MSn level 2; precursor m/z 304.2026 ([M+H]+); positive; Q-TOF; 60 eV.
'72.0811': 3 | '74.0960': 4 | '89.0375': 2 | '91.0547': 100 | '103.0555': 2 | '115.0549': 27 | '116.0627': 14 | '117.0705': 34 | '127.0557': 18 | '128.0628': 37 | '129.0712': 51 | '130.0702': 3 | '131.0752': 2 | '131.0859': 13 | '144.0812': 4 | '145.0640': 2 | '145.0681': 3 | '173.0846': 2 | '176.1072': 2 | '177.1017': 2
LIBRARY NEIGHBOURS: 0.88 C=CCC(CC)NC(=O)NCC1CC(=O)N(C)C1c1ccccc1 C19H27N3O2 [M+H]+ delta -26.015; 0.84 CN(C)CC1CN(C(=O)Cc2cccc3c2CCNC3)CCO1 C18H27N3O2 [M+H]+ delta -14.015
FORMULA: C17H25N3O2
PRECURSOR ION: C17H26N3O2+
FRAGMENTS: 131.0859 C10H11+, 129.0712 C10H9+, 128.0628 C10H8+, 127.0557 C10H7+, 117.0705 C9H9+, 116.0627 C9H8+, 115.0549 C9H7+, 91.0547 C7H7+
DIAGNOSTIC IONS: 91.0547 = benzyl/tropylium
RDBE: 7
GROUPS: lactam; urea; benzene ring
SMILES: CC(C)N(C)C(=O)NCC1CC(=O)N(C)C1c1ccccc1
NAME: 3-methyl-1-[(1-methyl-5-oxo-2-phenylpyrrolidin-3-yl)methyl]-3-(propan-2-yl)urea
